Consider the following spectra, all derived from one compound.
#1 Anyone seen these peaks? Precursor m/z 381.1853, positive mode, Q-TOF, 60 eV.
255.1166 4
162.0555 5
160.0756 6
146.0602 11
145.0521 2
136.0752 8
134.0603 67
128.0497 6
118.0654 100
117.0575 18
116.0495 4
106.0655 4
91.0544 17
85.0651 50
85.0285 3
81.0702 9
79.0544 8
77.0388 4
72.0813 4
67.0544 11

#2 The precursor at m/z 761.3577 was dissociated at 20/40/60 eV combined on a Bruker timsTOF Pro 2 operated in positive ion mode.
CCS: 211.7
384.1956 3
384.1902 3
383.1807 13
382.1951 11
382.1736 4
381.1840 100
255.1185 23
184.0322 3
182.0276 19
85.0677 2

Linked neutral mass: 380.1780 from 381.1853 as [M+H]+, 380.1752 from 761.3577 as [2M+H]+
Question: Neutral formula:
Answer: C19H28N2O4S
Question: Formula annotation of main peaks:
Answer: from the [M+H]+ precursor, 134.0603 C8H8NO+; 118.0654 C8H8N+; 117.0575 C8H7N+; 91.0544 C7H7+; 85.0651 C5H9O+
Question: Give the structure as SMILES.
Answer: CCN(CC)S(=O)(=O)c1ccc2c(c1)CCN2C(=O)CC1CCCCO1
